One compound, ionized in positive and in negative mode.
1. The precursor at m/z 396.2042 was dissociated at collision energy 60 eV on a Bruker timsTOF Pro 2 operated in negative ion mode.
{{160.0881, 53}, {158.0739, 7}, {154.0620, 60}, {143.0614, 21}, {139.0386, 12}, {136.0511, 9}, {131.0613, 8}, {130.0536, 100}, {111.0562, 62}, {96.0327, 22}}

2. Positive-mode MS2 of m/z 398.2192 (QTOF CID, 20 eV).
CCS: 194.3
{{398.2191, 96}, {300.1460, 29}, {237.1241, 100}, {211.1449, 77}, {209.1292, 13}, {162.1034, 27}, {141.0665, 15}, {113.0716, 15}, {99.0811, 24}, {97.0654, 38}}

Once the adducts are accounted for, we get 397.2115 from 396.2042 as [M-H]-; 397.2119 from 398.2192 as [M+H]+.
{"formula": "C21H27N5O3", "fragments": "from the [M-H]- precursor, 160.0881 C9H10N3-, 154.0620 C6H8N3O2-, 143.0614 C9H7N2-, 130.0536 C8H6N2-, 111.0562 C5H7N2O-", "smiles": "Cc1nn(C)c(OCC2CCCCO2)c1C(=O)NCCc1ccc2cn[nH]c2c1"}
